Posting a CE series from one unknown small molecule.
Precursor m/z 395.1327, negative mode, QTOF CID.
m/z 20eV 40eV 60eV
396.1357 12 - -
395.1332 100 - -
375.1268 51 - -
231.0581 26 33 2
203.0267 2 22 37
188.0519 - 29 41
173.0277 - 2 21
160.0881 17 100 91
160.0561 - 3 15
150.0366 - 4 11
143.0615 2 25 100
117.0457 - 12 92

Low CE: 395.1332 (C21H17F2N4O2-) most intense. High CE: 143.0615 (C9H7N2-) most intense.
Adduct	[M-H]-
Fragments	375.1268 C21H16FN4O2-, 231.0581 C12H8FN2O2-, 188.0519 C11H7FNO-, 160.0881 C9H10N3-, 160.0561 C10H7FN-, 143.0615 C9H7N2-, 117.0457 C7H5N2-
Formula	C21H18F2N4O2
Smiles	CC(NC(=O)CCc1ncc(-c2c(F)cccc2F)o1)c1nc2ccccc2[nH]1
Name	N-[1-(1H-1,3-benzodiazol-2-yl)ethyl]-3-[5-(2,6-difluorophenyl)-1,3-oxazol-2-yl]propanamide
